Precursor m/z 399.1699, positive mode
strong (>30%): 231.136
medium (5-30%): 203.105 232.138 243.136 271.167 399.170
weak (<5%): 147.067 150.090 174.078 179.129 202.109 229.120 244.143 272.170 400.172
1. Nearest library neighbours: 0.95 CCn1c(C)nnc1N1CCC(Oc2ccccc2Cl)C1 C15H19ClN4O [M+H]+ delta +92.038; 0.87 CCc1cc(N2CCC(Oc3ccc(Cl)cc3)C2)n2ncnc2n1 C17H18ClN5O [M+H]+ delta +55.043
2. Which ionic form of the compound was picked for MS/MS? [M+H]+
3. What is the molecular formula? C20H23ClN6O
4. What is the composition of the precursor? C20H24ClN6O+
5. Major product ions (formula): 271.167 C14H19N6+; 243.136 C12H15N6+; 231.136 C11H15N6+; 202.109 C10H12N5+; 179.129 C9H15N4+
6. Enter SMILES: CCn1c(CCc2cncnc2)nnc1N1CCC(Oc2ccccc2Cl)C1
7. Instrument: Bruker timsTOF Pro 2
8. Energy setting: 40 eV
9. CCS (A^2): 189.3
